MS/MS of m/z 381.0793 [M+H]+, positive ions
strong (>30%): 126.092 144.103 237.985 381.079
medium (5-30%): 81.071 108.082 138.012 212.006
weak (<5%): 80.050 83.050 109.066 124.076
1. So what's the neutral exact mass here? 380.0710
2. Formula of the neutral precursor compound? C16H17ClN4O3S
3. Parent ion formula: C16H18ClN4O3S+
4. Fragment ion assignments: 237.985 C9H5ClN3OS+, 144.103 C7H14NO2+, 126.092 C7H12NO+
5. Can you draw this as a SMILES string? O=C(O)CC1CCCN(C(=O)Nc2nnc(-c3cccc(Cl)c3)s2)C1
6. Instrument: Bruker timsTOF Pro 2
7. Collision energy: 20/40/60 eV combined
8. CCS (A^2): 187.7
